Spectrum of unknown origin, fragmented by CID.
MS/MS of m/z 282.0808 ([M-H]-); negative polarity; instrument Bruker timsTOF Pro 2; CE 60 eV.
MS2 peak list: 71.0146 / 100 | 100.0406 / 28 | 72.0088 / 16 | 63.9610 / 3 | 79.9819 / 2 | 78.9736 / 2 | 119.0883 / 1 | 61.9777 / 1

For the [M-H]- case the neutral comes to 282.0808 + 1.0073 = 283.0881 Da.
We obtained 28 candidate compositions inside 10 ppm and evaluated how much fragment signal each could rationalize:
C13H17NO4S +0.9 ppm, 99%
C10H18FNO5S -3.2 ppm, 99%
C8H18ClN5O2S +3.9 ppm, 99%
Candidate C13H17NO4S preferred (+0.9 ppm, RDBE 6); candidates such as C10H18FNO5S achieve the same coverage only with more heteroatom kinds.
Major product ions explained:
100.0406 C4H6NO2-, loss of C9H10O2S
72.0088 C2H2NO2-, loss of C11H14O2S
71.0146 C3H3O2-, loss of C10H13NO2S
63.9610 O2S-, loss of C13H16NO2
Compound: C(=O)(O)C1CCN1S(=O)(=O)Cc1c(C)cccc1C; Formula: C13H17NO4S
